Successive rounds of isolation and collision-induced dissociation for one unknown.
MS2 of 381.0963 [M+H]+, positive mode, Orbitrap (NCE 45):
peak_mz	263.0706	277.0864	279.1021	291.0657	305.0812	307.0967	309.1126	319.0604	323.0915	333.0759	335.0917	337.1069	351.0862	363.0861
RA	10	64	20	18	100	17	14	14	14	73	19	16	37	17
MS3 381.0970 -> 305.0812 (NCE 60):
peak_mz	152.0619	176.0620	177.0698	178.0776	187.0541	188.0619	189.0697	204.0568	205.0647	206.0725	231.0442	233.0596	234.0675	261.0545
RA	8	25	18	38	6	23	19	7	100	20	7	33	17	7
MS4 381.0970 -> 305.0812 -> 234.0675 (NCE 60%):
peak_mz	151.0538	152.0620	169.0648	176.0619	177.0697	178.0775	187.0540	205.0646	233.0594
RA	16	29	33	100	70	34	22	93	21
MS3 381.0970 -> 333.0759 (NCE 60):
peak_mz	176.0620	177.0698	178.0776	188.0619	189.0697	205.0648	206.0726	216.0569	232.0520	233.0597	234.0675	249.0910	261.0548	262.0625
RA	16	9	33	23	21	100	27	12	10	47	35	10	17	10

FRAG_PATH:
C21H17O7+ -(C2H4O3)-> C19H13O4+
C21H17O7+ -(CH4O2)-> C20H13O5+
formula: C21H16O7
name: Diphyllin
smiles: COc1cc2c(O)c3c(c(-c4ccc5c(c4)OCO5)c2cc1OC)C(=O)OC3
